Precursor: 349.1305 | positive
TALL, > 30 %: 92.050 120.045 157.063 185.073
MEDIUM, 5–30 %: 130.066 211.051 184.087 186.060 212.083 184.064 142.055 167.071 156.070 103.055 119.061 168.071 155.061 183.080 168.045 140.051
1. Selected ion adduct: [M+H]+
2. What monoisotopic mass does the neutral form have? 348.1222
3. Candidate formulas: C12H22F2O9 (+0.1 ppm), C19H16N4O3 (+2.8 ppm), C17H18F2N4S (+3.4 ppm); 87 CHNOPSFCl formulas within 10 ppm
4. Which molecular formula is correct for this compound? C19H16N4O3
5. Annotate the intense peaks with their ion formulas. 185.073 C11H9N2O+; 120.045 C7H6NO+; 92.050 C6H6N+
6. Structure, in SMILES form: Cc1ccc(C(=O)Nc2ccc(Oc3cccc(C(N)=O)c3)nc2)cn1
7. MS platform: Bruker timsTOF Pro 2
8. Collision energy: 60 eV
9. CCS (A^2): 176.0
